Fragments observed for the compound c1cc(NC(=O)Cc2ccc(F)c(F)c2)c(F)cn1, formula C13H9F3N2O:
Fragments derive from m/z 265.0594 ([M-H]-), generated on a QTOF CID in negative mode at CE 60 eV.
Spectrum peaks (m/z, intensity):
86.016[14]
87.023[67]
91.029[6]
107.030[100]
111.036[24]
113.003[4]
113.008[2]
119.025[2]
127.037[54]
152.032[23]
153.014[3]
Ion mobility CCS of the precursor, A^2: 155.1
